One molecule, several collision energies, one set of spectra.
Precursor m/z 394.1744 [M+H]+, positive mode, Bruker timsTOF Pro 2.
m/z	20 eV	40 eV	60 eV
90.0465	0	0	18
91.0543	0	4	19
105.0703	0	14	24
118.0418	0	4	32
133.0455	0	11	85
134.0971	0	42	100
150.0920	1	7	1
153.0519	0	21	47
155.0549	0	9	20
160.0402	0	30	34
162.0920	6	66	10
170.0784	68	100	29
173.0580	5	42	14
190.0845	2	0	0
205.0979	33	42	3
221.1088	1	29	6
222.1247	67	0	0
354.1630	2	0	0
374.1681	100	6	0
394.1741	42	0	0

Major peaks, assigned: 374.1681 C20H22F2N3O2+; 222.1247 C11H16N3O2+; 205.0979 C11H13N2O2+; 173.0580 C9H8F3+; 160.0402 C9H6NO2+; 105.0703 C8H9+; 91.0543 C7H7+. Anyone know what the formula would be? C20H22F3N3O2. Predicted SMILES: CC(NC(=O)NCc1ccc(C(=O)N(C)C)cc1)c1ccc(C(F)(F)F)cc1. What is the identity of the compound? N,N-dimethyl-4-[({[(1R)-1-[4-(trifluoromethyl)phenyl]ethyl]carbamoyl}amino)methyl]benzamide.
